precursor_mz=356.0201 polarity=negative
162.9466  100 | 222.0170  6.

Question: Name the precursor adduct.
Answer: [M+HCOO]-
Question: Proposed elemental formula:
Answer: C12H13N3OS3
Question: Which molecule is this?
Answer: 3-{[3-(methylsulfanyl)-1,2,4-thiadiazol-5-yl]sulfanyl}-N-phenylpropanamide
Question: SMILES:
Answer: CSc1nsc(SCCC(=O)Nc2ccccc2)n1
Question: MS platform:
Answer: Orbitrap ID-X
Question: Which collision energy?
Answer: NCE 15%
